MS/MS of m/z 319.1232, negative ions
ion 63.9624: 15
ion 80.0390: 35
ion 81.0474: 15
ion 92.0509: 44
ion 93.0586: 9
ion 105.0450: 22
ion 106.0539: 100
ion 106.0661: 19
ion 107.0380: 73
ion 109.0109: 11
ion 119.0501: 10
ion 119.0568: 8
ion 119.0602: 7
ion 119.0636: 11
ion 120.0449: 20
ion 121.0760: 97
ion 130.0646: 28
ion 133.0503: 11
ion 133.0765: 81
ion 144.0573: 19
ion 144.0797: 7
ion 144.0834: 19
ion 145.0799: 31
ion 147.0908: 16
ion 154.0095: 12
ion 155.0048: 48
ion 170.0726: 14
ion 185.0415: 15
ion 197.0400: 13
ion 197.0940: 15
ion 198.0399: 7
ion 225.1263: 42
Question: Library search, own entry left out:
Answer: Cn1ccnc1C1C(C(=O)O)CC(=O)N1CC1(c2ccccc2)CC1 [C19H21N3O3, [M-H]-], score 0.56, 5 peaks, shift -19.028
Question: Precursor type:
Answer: [M-H]-
Question: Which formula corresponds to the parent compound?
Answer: C15H20N4O2S
Question: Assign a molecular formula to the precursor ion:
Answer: C15H19N4O2S-
Question: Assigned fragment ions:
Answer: 225.1263 C14H15N3-; 133.0765 C8H9N2-; 130.0646 C9H8N-; 121.0760 C7H9N2-; 106.0539 C6H6N2-; 105.0450 C6H5N2-; 92.0509 C6H6N-; 80.0390 C4H4N2-
Question: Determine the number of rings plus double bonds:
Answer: 8
Question: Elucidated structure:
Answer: CNS(=O)(=O)c1ccc(N2CCCC(c3ccn[nH]3)C2)cc1
Question: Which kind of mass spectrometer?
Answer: Bruker timsTOF Pro 2
Question: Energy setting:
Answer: 60 eV
Question: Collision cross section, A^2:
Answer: 168.8
